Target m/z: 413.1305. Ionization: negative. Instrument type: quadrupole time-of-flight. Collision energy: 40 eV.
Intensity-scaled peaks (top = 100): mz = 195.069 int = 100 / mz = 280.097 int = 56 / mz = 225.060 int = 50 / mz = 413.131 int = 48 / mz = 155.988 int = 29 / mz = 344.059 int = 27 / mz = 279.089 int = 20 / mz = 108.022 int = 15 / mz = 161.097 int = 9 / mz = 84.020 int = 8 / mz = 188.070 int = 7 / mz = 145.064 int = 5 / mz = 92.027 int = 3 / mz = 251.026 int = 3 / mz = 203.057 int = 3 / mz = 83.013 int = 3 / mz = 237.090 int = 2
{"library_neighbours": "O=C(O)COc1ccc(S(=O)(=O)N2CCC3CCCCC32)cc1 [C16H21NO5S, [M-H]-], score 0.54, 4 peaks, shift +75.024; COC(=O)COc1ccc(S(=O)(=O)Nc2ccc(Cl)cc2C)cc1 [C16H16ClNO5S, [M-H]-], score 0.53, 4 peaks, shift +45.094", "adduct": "[M-H]-", "neutral_mass": "414.1362", "candidate_formulas": "C12H18F4N8O4 (-2.3 ppm), C20H22N4O4S (+3.9 ppm), C16H25ClF6O3 (-4.5 ppm); 189 CHNOPSFCl formulas within 10 ppm", "formula": "C20H22N4O4S", "fragments": "344.059 C15H12N4O4S-; 225.060 C11H13O3S-; 161.097 C11H13O-; 145.064 C10H9O-; 84.020 C2H2N3O-", "smiles": "Cc1c(NS(=O)(=O)c2ccc(OC3CCCC3)cc2)cccc1-n1cn[nH]c1=O", "name": "4-(cyclopentyloxy)-N-[2-methyl-3-(5-oxo-4,5-dihydro-1H-1,2,4-triazol-4-yl)phenyl]benzene-1-sulfonamide"}
